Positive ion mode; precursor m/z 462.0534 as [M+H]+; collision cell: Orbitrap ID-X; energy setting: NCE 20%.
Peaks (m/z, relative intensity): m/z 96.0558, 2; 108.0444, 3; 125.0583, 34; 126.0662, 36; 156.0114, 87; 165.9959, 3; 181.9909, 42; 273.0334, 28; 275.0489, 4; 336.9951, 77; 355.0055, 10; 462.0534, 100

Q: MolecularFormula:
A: C18H15N5O6S2
Q: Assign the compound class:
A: Benzenoids > Benzene and substituted derivatives > Benzenesulfonamides
Q: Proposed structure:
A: N(c1nccnc1OC)S(=O)(=O)c1ccc(NC(=O)C=Cc2ccc([N+](=O)[O-])s2)cc1
Q: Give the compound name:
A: Necrosulfonamide
